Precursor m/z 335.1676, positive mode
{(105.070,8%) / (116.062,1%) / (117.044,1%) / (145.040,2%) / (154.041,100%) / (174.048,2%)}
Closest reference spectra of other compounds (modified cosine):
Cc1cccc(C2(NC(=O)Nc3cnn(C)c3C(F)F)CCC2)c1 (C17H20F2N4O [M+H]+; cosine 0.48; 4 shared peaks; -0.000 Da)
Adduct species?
[M+H]+
What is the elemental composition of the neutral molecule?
C17H20F2N4O
Major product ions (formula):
154.041 C6H5FN3O+
Neutral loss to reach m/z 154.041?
C11H16FN
Which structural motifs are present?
urea; benzene ring; pyrazole
SMILES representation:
Cn1ncc(NC(=O)N2CC(C)(C)C2c2ccccc2)c1C(F)F
Which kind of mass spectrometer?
Orbitrap ID-X
Energy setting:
60% (normalized)
